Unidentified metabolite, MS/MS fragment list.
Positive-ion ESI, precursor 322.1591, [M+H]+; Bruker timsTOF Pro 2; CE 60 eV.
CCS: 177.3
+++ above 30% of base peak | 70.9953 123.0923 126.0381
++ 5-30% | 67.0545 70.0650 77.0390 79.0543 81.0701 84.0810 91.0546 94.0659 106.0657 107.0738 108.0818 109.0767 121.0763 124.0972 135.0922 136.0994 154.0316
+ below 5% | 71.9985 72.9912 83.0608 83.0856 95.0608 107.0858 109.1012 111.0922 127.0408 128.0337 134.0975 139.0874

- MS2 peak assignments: 135.0922 C8H11N2+; 126.0381 C6H8NS+; 123.0923 C7H11N2+; 109.0767 C6H9N2+; 67.0545 C5H7+
- Top-ranked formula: C16H23N3O2S
- Sum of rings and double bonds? 7
- Substructures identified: thiazole
- What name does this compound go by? 3-[(2S,3R)-2-tert-butyloxolan-3-yl]-5-[(2-ethyl-1,3-thiazol-4-yl)methyl]-1,2,4-oxadiazole
- Resolved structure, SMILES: CCc1nc(Cc2nc(C3CCOC3C(C)(C)C)no2)cs1
